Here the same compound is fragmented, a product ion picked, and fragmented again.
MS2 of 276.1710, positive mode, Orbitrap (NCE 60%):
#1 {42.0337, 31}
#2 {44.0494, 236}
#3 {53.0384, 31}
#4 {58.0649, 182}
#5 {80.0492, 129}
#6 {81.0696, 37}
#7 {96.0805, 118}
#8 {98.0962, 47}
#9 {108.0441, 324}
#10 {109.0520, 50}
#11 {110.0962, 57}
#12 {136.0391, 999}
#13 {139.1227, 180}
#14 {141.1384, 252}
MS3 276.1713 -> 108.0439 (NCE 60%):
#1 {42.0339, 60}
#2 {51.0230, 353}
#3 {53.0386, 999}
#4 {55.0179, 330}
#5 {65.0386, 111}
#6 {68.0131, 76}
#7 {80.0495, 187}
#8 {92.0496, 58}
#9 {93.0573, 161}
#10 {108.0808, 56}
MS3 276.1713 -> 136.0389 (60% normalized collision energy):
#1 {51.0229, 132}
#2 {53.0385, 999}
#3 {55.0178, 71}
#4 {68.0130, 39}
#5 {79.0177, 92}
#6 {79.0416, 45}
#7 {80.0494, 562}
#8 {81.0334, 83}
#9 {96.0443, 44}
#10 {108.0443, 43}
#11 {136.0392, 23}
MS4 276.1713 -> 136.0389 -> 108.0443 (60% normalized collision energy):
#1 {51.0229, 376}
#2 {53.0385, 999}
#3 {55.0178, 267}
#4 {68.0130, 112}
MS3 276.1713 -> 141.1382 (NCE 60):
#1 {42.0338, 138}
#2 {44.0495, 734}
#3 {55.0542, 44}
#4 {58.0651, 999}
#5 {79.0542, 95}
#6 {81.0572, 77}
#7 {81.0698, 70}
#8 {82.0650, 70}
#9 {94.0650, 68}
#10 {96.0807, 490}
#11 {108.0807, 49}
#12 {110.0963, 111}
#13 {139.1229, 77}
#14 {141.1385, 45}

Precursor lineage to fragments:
C15H22N3O2+ -(C9H16N2O)-> C6H6NO+
C15H22N3O2+ -(C8H16N2)-> C7H6NO2+ -(CO)-> C6H6NO+
C15H22N3O2+ -(C7H5NO2)-> C8H17N2+
Note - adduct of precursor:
[M+H]+
Formula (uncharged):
C15H21N3O2
Compound:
rac-1-[(3aR,6aS)-3a,5-dimethyl-octahydropyrrolo[3,4-c]pyrrol-2-yl]-2-(5-hydroxypyridin-3-yl)ethan-1-one
Assigned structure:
CN1CC2CN(C(=O)Cc3cncc(O)c3)CC2(C)C1
